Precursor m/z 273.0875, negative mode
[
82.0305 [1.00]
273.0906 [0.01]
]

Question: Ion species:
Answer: [M-H]-
Question: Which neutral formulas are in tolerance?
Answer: C10H18F3O3P (+0.8 ppm), C14H14N2O4 (-2.1 ppm), C9H14F4N2O3 (+2.6 ppm), C14H20ClFS (-3.8 ppm), C17H16ClF (+8.5 ppm); 32 CHNOPSFCl formulas within 10 ppm
Question: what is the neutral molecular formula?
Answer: C14H14N2O4
Question: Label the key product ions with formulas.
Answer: 82.0305 C4H4NO-
Question: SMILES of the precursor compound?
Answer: Cc1cc(C(=O)NC(CC(=O)O)c2ccccc2)no1
Question: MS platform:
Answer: Bruker timsTOF Pro 2
Question: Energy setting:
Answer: 20 eV
Question: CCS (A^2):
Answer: 168.7
